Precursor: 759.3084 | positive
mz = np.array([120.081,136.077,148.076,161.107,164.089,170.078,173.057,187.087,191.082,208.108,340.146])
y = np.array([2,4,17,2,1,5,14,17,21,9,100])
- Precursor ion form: [2M+H]+
- Formula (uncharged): C19H20F3N3O2
- Which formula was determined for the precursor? C38H41F6N6O4+
- 2D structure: CNC(=O)c1ccc(CNC(=O)NC(C)c2ccc(C(F)(F)F)cc2)cc1
- What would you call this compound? N-methyl-4-[({[(1R)-1-[4-(trifluoromethyl)phenyl]ethyl]carbamoyl}amino)methyl]benzamide
- MS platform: Bruker timsTOF Pro 2
- CE: 60 eV
- Collision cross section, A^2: 247.9
